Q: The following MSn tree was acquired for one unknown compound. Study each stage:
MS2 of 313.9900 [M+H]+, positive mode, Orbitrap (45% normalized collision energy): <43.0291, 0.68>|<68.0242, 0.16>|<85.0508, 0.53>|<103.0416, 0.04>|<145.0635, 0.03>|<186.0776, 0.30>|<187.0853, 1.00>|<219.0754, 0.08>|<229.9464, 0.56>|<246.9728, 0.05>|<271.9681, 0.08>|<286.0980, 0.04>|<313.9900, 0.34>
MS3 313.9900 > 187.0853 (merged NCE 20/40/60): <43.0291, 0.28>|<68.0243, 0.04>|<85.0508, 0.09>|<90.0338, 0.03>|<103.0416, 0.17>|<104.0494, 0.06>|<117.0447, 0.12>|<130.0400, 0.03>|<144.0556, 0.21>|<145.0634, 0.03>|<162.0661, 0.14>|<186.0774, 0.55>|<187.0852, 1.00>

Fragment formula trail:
C9H9IN5+ -(I)-> C9H9N5+
Q: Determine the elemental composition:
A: C9H8IN5
Q: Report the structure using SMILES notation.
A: c1cc(-c2nc(N)nc(N)n2)ccc1I
